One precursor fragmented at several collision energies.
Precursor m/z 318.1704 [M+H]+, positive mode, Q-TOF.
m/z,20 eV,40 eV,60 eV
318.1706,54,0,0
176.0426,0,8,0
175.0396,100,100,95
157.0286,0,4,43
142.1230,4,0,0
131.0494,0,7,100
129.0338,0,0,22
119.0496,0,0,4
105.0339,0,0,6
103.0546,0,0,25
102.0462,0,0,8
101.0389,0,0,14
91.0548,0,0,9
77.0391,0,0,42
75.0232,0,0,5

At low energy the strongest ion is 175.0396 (C10H7O3+), but at high energy 131.0494 (C9H7O+) outgrows it.
Propose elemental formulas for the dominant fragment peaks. 175.0396 C10H7O3+; 157.0286 C10H5O2+; 131.0494 C9H7O+; 129.0338 C9H5O+; 103.0546 C8H7+; 101.0389 C8H5+; 77.0391 C6H5+. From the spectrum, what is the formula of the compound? C18H23NO4. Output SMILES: CC(C)C1CN(Cc2ccc3oc(C(=O)O)cc3c2)CCCO1.
